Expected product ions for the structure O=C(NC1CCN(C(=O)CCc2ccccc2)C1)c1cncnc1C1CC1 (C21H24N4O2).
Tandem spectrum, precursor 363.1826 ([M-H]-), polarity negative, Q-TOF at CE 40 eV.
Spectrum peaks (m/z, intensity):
231.1249 ... 0.05
162.0922 ... 0.02
119.0610 ... 1.00
117.0454 ... 0.19
111.0563 ... 0.07
93.0458 ... 0.05
